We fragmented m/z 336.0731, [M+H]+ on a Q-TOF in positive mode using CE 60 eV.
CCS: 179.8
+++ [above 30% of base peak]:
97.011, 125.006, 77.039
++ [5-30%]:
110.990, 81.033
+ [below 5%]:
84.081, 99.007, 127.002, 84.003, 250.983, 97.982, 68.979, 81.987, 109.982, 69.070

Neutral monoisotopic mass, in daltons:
335.0650
Formulas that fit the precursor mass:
C8H10F5N5O4 (+1.6 ppm), C16H17NO3S2 (+2.5 ppm), C11H10ClN9O2 (+3.7 ppm), C10H13F4NO7 (+9.0 ppm), C16H14FNO4S (+9.2 ppm); 84 CHNOPSFCl formulas within 10 ppm
Formula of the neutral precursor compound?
C16H17NO3S2
What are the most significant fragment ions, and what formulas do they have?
125.006 C6H5OS+, 110.990 C5H3OS+, 97.011 C5H5S+, 81.033 C5H5O+, 77.039 C6H5+
Key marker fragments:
84.081 = tetrahydropyridinium (piperidine type), 77.039 = phenyl
Suggested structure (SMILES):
O=C(c1ccc(S(=O)(=O)c2ccccc2)s1)N1CCCCC1
Can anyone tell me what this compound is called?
1-[5-(benzenesulfonyl)thiophene-2-carbonyl]piperidine
